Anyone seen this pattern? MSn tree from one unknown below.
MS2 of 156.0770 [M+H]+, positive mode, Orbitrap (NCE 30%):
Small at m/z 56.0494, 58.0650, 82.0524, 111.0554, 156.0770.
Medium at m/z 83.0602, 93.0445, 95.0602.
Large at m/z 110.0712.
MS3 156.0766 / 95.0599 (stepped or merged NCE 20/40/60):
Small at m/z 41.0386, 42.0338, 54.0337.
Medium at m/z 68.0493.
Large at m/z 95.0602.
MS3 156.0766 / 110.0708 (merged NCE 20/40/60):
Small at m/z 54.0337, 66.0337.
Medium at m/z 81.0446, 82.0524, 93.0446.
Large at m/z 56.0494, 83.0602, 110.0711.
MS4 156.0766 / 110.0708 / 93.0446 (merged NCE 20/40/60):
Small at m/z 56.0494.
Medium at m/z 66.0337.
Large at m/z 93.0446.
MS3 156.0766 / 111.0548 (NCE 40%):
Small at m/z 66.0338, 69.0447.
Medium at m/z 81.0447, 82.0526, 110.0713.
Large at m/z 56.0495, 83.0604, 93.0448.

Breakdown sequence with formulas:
C6H10N3O2+, minus CH3NO2 gives C5H7N2+
C6H10N3O2+, minus CH2O2 gives C5H8N3+, minus H3N gives C5H5N2+
C6H10N3O2+, minus CH3NO gives C5H7N2O+
Question: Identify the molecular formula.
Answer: C6H9N3O2
Question: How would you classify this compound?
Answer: Carboxylic acids and derivatives / Amino acids, peptides, and analogues
Question: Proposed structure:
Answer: NC(Cc1cnc[nH]1)C(=O)O
Question: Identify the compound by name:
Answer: L-histidine
